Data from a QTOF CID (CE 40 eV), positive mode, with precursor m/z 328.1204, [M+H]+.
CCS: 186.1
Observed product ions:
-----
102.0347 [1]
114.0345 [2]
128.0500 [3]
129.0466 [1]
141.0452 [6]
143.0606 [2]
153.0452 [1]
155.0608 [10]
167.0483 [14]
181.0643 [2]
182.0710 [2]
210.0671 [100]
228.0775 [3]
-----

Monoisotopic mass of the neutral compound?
327.1120
Which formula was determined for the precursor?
C19H14N5O+
What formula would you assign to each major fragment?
210.0671 C12H8N3O+; 155.0608 C10H7N2+
The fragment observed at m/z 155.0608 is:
C10H7N2+
Anyone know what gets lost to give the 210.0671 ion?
C7H6N2
Formula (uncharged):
C19H13N5O
Note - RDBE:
16
Anyone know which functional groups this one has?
nitrile; benzene ring; pyrazole
Which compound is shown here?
3-[5-methyl-3-(3-phenyl-1,2,4-oxadiazol-5-yl)-1H-pyrazol-1-yl]benzonitrile
Structural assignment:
Cc1cc(-c2nc(-c3ccccc3)no2)nn1-c1cccc(C#N)c1
